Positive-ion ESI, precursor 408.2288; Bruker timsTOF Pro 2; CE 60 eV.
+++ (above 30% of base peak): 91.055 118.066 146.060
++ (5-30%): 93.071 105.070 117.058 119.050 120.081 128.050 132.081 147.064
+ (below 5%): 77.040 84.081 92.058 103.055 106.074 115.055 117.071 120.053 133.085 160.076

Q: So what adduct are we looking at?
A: [M+H]+
Q: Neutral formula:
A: C24H29N3O3
Q: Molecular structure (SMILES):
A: O=C(NCc1ccccc1CN1CCC(O)CC1)C(=O)Nc1ccc2c(c1)CCC2
